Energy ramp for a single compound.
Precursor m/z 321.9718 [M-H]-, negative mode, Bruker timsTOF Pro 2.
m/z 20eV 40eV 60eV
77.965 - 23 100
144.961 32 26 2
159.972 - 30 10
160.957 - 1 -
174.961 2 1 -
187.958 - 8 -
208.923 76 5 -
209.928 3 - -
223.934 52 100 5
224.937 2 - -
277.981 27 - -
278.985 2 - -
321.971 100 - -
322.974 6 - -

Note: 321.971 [C11H10Cl2NO4S-] is the top peak at low CE, replaced by 77.965 [NO2S-] once the energy is high.
Which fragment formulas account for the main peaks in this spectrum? 277.981 C10H10Cl2NO2S-; 223.934 C6H4Cl2NO2S-; 208.923 C6H3Cl2O2S-; 144.961 C6H3Cl2-; 77.965 NO2S-. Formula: C11H11Cl2NO4S. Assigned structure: O=C(O)C1CC(NS(=O)(=O)c2cccc(Cl)c2Cl)C1. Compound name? 3-(2,3-dichlorobenzenesulfonamido)cyclobutane-1-carboxylic acid.
